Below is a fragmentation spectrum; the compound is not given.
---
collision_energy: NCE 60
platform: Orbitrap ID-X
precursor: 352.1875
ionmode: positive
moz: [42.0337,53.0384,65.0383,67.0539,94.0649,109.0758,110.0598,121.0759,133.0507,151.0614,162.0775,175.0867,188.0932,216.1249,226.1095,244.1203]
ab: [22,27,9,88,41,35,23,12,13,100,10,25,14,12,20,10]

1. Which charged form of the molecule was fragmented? [M+H]+
2. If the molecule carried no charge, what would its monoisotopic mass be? 351.1808
3. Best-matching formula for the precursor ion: C18H22N7O+
4. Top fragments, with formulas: 226.1095 C12H12N5+, 175.0867 C10H11N2O+, 110.0598 C6H8NO+, 109.0758 C6H9N2+, 94.0649 C6H8N+, 67.0539 C5H7+, 53.0384 C4H5+, 42.0337 C2H4N+
5. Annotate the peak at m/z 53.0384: C4H5+
6. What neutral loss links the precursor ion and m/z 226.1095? C6H10N2O
7. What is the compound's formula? C18H21N7O
8. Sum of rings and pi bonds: 12
9. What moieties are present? amide, aniline nitrogen, pyridine, piperidine, pyrazole, pyrimidine
10. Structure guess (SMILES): Cc1ccc(NC(=O)C2CCCN(c3ncnc4c3cnn4C)C2)nc1
